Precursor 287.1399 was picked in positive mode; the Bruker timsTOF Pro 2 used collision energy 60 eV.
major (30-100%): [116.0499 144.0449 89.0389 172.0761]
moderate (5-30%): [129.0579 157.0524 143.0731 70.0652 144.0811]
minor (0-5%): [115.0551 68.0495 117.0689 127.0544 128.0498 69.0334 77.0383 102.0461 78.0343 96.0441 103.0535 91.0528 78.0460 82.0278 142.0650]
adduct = [M+H]+
formula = C16H18N2O3
fragments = 172.0761 C11H10NO+; 157.0524 C10H7NO+; 144.0449 C9H6NO+; 129.0579 C9H7N+; 116.0499 C8H6N+
smiles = CCn1cc(C(=O)N2CCC(C(=O)O)C2)c2ccccc21
name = 1-(1-ethyl-1H-indole-3-carbonyl)pyrrolidine-3-carboxylic acid
